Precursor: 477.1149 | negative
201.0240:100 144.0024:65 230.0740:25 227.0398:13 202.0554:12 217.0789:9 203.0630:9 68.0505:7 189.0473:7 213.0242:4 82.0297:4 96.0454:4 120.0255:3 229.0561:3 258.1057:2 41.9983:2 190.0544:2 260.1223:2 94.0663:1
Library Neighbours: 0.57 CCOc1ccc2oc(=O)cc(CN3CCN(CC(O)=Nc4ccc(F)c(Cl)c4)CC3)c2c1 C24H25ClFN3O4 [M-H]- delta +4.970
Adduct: [M+HCOO]-
Neutral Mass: 432.1165
Formula: C21H19ClF2N4O2
Precursor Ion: C22H20ClF2N4O4-
Diagnostic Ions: 41.9983 = cyanate
Smiles: O=C(CN1CCC2(CC1)N=C(c1cccc(F)c1)C(=O)N2)Nc1ccc(F)c(Cl)c1
Instrument: Orbitrap ID-X
Collision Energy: 60% (normalized)
